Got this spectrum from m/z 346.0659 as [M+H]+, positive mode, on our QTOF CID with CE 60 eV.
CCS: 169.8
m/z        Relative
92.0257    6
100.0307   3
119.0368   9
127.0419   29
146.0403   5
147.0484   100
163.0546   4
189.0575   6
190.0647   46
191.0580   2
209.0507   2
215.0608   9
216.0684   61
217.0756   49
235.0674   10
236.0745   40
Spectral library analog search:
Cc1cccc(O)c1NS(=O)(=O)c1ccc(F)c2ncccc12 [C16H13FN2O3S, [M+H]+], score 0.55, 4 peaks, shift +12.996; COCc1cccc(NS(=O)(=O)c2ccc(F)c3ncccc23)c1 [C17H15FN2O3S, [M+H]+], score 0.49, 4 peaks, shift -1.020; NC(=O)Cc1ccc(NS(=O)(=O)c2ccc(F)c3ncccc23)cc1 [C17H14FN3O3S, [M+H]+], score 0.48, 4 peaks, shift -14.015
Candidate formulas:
C16H12FN3O3S (+0.8 ppm), C19H11N3O2S (+4.1 ppm), C8H8F5N7O3 (-6.5 ppm), C16H7N7O3 (-7.0 ppm); 105 CHNOPSFCl formulas within 10 ppm
Which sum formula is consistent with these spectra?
C16H12FN3O3S
Substructure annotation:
amide; aniline nitrogen; sulfonamide; benzene ring; pyridine; aryl fluoride
Suggested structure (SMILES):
NC(=O)c1ccccc1NS(=O)(=O)c1ccc(F)c2ncccc12
What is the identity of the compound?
2-(8-fluoroquinoline-5-sulfonamido)benzamide
